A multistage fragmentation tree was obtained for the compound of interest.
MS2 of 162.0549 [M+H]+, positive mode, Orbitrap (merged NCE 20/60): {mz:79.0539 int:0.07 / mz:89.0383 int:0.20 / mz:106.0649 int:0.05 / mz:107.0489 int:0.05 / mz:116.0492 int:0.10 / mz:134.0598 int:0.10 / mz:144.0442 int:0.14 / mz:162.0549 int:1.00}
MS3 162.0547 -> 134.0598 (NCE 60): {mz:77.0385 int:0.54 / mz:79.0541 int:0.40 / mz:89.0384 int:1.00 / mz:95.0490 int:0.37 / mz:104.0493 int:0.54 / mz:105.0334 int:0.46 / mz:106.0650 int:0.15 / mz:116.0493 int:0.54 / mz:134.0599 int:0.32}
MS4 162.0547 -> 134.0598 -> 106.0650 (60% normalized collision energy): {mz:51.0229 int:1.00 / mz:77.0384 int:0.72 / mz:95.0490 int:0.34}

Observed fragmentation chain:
C9H8NO2+ -(CO)-> C8H8NO+ -(CO)-> C7H8N+
{"formula": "C9H7NO2", "class": "Quinolines and derivatives", "smiles": "Oc1cnc2c(O)cccc2c1", "name": "Jineol"}
